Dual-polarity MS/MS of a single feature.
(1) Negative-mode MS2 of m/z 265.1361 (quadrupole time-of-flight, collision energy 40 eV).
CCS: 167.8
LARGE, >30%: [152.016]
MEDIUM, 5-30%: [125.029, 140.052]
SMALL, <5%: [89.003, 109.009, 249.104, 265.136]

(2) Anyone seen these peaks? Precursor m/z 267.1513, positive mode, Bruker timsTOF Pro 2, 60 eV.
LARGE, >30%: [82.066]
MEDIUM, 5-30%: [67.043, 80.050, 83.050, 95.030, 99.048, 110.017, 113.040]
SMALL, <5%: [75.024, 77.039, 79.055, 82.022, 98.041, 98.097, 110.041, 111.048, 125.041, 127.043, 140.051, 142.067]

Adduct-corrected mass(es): 266.1434 from 265.1361 as [M-H]-, 266.1440 from 267.1513 as [M+H]+.
1. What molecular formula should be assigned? C14H19FN2O2
2. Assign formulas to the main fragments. from the [M-H]- precursor, 152.016 C7H3FNO2-; 140.052 C7H7FNO-; 125.029 C6H4FNO-
3. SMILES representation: C1CNCCC1CC(=O)Nc1cc(F)cc(OC)c1
